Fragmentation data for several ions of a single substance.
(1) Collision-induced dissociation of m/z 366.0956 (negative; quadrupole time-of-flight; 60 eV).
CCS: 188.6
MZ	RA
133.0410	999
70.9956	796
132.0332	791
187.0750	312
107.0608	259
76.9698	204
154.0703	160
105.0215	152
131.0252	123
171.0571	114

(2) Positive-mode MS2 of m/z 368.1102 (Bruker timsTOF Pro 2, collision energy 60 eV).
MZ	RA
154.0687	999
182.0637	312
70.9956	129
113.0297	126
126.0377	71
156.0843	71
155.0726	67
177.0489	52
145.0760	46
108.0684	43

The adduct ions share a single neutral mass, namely 367.1029 from 366.0956 as [M-H]-; 367.1029 from 368.1102 as [M+H]+.
- What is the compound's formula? C16H21N3O3S2
- What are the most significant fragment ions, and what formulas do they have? from the [M-H]- precursor, 154.0703 C8H12NS-; 133.0410 C7H5N2O-; 132.0332 C7H4N2O-; 107.0608 C6H7N2-; 76.9698 CHO2S-
- Canonical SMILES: CCCCc1nc(C)c(C(=O)Nc2cccc(NS(C)(=O)=O)c2)s1
